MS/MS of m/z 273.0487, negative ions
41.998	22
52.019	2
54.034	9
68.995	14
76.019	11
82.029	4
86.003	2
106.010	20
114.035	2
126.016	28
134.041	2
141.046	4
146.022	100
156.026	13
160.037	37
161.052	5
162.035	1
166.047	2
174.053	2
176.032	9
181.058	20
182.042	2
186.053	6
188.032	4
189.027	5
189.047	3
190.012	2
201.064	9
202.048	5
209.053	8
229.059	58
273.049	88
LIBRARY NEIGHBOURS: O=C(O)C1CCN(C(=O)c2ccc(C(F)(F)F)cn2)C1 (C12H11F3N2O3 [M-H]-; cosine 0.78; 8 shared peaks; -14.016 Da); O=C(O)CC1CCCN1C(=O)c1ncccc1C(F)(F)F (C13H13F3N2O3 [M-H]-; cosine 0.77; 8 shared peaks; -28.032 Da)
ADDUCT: [M-H]-
FORMULA: C11H9F3N2O3
DIAGNOSTIC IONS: 41.998 = cyanate
SMILES: c1cc(C(F)(F)F)cnc1C(=O)NC1(C(=O)O)CC1
INSTRUMENT: Orbitrap ID-X
COLLISION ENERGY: merged NCE 20/30/60
